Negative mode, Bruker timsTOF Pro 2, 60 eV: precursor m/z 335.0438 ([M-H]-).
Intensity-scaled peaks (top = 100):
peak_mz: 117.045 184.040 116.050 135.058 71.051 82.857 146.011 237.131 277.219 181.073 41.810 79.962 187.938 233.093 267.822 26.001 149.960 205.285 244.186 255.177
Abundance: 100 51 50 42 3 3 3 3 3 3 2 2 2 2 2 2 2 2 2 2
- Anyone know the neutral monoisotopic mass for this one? 336.0513
- Formulas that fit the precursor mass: C15H13ClN2O5 (-0.7 ppm), C14H16ClF2O3P (+5.1 ppm), C10H14Cl2F4N4 (-6.2 ppm), C9H15ClF2N2O7 (-7.5 ppm), C11H19Cl2FO6 (-9.5 ppm); 112 CHNOPSFCl formulas within 10 ppm
- Formula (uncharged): C15H13ClN2O5
